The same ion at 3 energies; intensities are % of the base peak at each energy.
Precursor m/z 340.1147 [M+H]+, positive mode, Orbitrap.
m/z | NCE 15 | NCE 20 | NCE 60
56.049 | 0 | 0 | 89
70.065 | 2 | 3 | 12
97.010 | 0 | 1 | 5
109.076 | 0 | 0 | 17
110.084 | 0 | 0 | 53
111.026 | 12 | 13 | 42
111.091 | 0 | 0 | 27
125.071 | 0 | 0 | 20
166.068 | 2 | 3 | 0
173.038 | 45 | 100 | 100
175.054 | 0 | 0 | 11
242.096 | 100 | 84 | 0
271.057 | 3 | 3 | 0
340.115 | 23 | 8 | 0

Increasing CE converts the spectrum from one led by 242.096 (C10H16N3O2S+) to one led by 173.038 (C6H9N2O2S+).
Q: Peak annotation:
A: 242.096 C10H16N3O2S+, 175.054 C6H11N2O2S+, 173.038 C6H9N2O2S+, 111.091 C6H11N2+, 111.026 C6H7S+, 110.084 C6H10N2+, 109.076 C6H9N2+, 70.065 C4H8N+
Q: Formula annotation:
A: C15H21N3O2S2
Q: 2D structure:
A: Cc1nn(C)c(C)c1S(=O)(=O)N(CCc1cccs1)C1CC1
